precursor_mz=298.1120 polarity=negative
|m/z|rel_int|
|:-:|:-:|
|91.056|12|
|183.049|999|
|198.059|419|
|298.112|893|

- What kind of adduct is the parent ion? [M-H]-
- Give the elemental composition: C14H21NO4S
- Count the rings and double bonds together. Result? 5
- Resolved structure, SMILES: CCCc1ccccc1S(=O)(=O)NC(C(=O)O)C(C)C
- Instrument: Bruker timsTOF Pro 2
- CE: 20 eV
- Collision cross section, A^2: 167.8
